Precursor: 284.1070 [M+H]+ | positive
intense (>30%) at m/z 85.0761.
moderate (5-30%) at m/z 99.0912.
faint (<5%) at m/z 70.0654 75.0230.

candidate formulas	C12H17N3O3S (+2.3 ppm), C11H19ClFNO4 (+3.7 ppm), C10H19FNO5P (+4.4 ppm), C10H14FN7S (-6.4 ppm), C12H17F4NS (-7.3 ppm); 29 CHNOPSFCl formulas within 10 ppm
formula	C12H17N3O3S
fragments	99.0912 C5H11N2+; 85.0761 C4H9N2+; 70.0654 C4H8N+
groups	amide; secondary amine; sulfonamide; benzene ring; piperazine
smiles	CC1CN(S(=O)(=O)c2cccc(C(N)=O)c2)CCN1
instrument	Bruker timsTOF Pro 2
collision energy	60 eV
ccs	164.0
